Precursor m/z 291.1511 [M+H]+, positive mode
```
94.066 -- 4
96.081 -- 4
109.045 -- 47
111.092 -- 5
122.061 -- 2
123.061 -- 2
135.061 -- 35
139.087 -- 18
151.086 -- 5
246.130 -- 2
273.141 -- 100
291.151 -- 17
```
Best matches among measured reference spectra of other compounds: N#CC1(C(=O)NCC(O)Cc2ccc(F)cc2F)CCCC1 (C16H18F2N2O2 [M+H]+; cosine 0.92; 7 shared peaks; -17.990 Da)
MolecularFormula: C16H19FN2O2
Can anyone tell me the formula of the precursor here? C16H20FN2O2+
2D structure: N#CC1(C(=O)NC(CO)Cc2ccc(F)cc2)CCCC1
MS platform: Bruker timsTOF Pro 2
CE: 20 eV
Collision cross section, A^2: 167.7
